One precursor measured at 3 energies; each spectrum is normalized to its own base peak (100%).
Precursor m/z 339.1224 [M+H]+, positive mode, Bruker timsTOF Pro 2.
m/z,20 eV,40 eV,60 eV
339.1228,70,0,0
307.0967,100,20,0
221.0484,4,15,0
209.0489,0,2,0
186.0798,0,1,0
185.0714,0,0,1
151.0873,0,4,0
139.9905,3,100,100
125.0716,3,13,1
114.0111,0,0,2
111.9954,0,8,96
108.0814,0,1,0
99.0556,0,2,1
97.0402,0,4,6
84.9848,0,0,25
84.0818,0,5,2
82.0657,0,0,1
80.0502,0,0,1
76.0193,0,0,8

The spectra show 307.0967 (C14H16ClN4O2+) as the strongest signal at low energy, with 139.9905 (C6H3ClNO+) taking its place at high energy.
Q: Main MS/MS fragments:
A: 307.0967 C14H16ClN4O2+; 221.0484 C11H10ClN2O+; 139.9905 C6H3ClNO+; 125.0716 C6H9N2O+; 111.9954 C5H3ClN+
Q: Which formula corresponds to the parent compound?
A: C15H19ClN4O3
Q: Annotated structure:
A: COCCN1C(=O)NC2CN(C(=O)c3ccncc3Cl)CCC21
